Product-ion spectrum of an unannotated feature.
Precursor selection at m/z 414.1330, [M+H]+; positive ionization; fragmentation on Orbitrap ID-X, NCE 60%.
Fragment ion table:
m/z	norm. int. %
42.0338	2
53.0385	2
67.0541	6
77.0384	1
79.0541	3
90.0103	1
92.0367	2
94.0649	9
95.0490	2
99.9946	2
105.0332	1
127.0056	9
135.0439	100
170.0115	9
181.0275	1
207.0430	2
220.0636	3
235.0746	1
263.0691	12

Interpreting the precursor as [M+H]+ gives M = 414.1330 - 1.0073, i.e. 413.1257 Da.
Tolerance 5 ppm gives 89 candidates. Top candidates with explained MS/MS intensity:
C17H23N3O7S +0.1 ppm, 100%
C15H17F2N7O5 -0.5 ppm, 100%
C20H20ClN5O3 +0.6 ppm, 100%
Fragments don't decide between C20H20ClN5O3 and C17H23N3O7S here. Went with C20H20ClN5O3 (+0.6 ppm, RDBE 13).
Product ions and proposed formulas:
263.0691 C12H12ClN4O+, loss of C8H9NO2
135.0439 C8H7O2+, loss of C12H14ClN5O; methylenedioxybenzyl or methoxybenzoyl
94.0649 C6H8N+, loss of C14H13ClN4O3
79.0541 C6H7+, loss of C14H14ClN5O3
67.0541 C5H7+, loss of C15H14ClN5O3
Substructures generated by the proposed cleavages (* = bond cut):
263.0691 *C(=O)C1CCCN(c2nnc3c(Cl)cccn23)C1
135.0439 *Cc1ccc2c(c1)OCO2
Top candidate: N-[(2H-1,3-BENZODIOXOL-5-YL)METHYL]-1-{8-CHLORO-[1,2,4]TRIAZOLO[4,3-A]PYRIDIN-3-YL}PIPERIDINE-3-CARBOXAMIDE, C20H20ClN5O3, SMILES O1COc2cc(CNC(=O)C3CCCN(c4nnc5c(Cl)cccn45)C3)ccc21
